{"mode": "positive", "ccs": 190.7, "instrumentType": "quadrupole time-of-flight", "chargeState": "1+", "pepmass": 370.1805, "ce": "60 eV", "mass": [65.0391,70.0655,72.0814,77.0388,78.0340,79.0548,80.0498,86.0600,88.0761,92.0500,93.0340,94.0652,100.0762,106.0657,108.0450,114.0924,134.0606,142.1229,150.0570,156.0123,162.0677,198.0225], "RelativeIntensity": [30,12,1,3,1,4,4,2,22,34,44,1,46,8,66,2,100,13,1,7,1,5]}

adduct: [M+H]+
precursor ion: C17H28N3O4S+
fragments: 134.0606 C8H8NO+; 108.0450 C6H6NO+; 100.0762 C5H10NO+
diagnostic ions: 100.0762 = methylene-morpholinium
formula: C17H27N3O4S
rdbe: 6
groups: amide; tertiary amine; sulfonamide; benzene ring; morpholine
smiles: CC(=O)Nc1ccc(S(=O)(=O)NCC(C(C)C)N2CCOCC2)cc1
name: N-(4-{[3-methyl-2-(morpholin-4-yl)butyl]sulfamoyl}phenyl)acetamide
